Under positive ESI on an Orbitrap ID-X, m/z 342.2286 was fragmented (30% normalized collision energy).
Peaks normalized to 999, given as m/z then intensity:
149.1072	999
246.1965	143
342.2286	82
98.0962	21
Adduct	[M+H]+
Neutral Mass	341.2216
Candidate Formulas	C19H35NS2 (+0.7 ppm), C19H27N5O (-0.7 ppm), C11H29ClFN9 (-1.5 ppm), C18H31NO5 (+3.2 ppm), C16H33F2NO2S (+3.9 ppm); 9 CHNOPSFCl formulas within 5 ppm
Formula	C19H27N5O
Smiles	Cn1nc2c(c1CN1CCC(COc3cnccn3)CC1)CCCC2
Name	2-methyl-3-({4-[(pyrazin-2-yloxy)methyl]piperidin-1-yl}methyl)-4,5,6,7-tetrahydro-2H-indazole
